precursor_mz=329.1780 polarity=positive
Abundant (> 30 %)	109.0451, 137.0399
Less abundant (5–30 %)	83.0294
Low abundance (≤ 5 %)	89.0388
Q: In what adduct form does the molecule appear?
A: [M+H]+
Q: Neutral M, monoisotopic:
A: 328.1699
Q: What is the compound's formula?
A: C18H21FN4O
Q: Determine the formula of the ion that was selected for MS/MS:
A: C18H22FN4O+
Q: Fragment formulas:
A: 137.0399 C8H6FO+, 109.0451 C7H6F+
Q: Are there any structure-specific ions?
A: 109.0451 = fluorobenzyl
Q: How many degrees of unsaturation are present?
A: 10
Q: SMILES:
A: Cc1ccc(C(=O)N2CCC(c3n[nH]c(C4CC4)n3)CC2)cc1F
Q: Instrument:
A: Bruker timsTOF Pro 2
Q: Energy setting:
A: 60 eV
Q: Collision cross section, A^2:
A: 178.3
